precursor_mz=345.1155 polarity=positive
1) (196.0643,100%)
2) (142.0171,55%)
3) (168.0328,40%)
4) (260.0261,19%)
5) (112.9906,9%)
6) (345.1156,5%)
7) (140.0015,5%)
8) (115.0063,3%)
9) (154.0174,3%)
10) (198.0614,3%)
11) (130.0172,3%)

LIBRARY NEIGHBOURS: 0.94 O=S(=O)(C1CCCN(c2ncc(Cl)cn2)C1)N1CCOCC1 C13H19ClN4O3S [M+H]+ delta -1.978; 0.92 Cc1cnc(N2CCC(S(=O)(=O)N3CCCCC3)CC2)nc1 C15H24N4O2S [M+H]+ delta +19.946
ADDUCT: [M+H]+
NEUTRAL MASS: 344.1074
FORMULA: C14H21ClN4O2S
NEUTRAL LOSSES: C5H11N (piperidine) to 260.0261
GROUPS: sulfonamide; piperidine; pyrimidine; aryl chloride
SMILES: O=S(=O)(C1CCN(c2ncc(Cl)cn2)CC1)N1CCCCC1
INSTRUMENT: Bruker timsTOF Pro 2
COLLISION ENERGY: 20/40/60 eV combined
CCS: 176.0
